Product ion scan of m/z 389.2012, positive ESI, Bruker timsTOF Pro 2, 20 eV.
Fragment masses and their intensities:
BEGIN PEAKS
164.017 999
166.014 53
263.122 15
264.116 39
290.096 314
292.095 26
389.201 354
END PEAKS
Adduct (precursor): [M+H]+
Which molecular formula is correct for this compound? C20H28N4O2S
Can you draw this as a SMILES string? n1cc(CN2CCC(NC(=O)NC3CCCCC3)CC2)sc1-c1ccco1
